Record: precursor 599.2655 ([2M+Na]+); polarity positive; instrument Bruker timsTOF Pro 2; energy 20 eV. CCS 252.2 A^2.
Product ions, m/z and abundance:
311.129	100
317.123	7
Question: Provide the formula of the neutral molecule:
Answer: C15H17FN4O
